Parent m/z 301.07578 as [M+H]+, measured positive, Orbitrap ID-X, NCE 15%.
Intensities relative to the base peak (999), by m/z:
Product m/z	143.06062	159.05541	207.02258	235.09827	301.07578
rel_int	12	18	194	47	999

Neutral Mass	300.0681
Formula	C14H12N4O2S
Fragments	207.02258 C9H7N2O2S+
Groups	sulfonamide; benzene ring; pyridine; pyrazole
Smiles	O=S(=O)(Nc1ccccn1)c1ccc(-n2cccn2)cc1
